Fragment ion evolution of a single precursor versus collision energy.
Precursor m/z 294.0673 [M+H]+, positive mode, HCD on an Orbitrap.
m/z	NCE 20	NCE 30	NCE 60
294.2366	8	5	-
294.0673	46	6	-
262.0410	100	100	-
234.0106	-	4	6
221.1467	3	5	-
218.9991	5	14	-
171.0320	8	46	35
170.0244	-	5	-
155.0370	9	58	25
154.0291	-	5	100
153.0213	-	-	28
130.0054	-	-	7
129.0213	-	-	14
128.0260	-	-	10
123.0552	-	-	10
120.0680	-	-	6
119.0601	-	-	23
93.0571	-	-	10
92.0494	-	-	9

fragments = 262.0410 C9H13ClN3O2S+, 218.9991 C7H8ClN2O2S+, 155.0370 C7H8ClN2+, 153.0213 C7H6ClN2+, 129.0213 C5H6ClN2+, 119.0601 C7H7N2+
formula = C10H16ClN3O3S
smiles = O(C)CCNS(=O)(=O)c1cnc(NCC)c(Cl)c1
